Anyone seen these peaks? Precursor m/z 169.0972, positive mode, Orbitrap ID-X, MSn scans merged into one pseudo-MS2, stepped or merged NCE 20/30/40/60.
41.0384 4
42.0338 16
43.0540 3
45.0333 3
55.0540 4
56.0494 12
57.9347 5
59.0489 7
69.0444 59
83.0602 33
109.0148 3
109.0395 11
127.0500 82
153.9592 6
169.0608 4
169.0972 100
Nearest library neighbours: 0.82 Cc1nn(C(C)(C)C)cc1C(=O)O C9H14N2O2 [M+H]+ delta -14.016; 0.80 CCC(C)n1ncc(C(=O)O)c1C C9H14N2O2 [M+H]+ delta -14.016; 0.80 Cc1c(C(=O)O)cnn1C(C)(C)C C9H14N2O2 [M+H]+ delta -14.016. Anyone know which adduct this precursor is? [M+H]+. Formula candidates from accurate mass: C8H12N2O2 (+0.3 ppm). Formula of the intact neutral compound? C8H12N2O2. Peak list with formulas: 127.0500 C5H7N2O2+; 109.0395 C5H5N2O+; 83.0602 C4H7N2+; 69.0444 C3H5N2+; 59.0489 C3H7O+. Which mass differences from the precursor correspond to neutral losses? C3H6 (propene) to 127.0500. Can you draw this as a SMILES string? CC(C)C(C(=O)O)n1ccnc1.
